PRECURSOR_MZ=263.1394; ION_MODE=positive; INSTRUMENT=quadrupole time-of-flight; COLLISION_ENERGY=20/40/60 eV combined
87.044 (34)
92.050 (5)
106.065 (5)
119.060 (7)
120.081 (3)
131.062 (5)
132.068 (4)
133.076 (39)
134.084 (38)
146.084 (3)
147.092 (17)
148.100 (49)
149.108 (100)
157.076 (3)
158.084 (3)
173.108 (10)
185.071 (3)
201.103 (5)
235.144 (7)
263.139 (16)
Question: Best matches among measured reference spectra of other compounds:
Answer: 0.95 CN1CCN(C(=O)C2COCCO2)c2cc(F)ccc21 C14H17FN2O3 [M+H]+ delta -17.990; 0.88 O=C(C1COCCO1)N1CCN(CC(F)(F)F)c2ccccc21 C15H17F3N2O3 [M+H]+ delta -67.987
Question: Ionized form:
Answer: [M+H]+
Question: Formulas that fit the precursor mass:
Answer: C14H18N2O3 (+1.5 ppm), C12H20F2N2S (+2.3 ppm), C12H15FN6 (-8.0 ppm), C14H18F4 (-8.9 ppm); 13 CHNOPSFCl formulas within 10 ppm
Question: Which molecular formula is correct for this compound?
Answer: C14H18N2O3
Question: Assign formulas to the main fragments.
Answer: 149.108 C9H13N2+, 148.100 C9H12N2+, 134.084 C8H10N2+, 133.076 C8H9N2+, 87.044 C4H7O2+
Question: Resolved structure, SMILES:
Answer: CN1CCN(C(=O)C2COCCO2)c2ccccc21
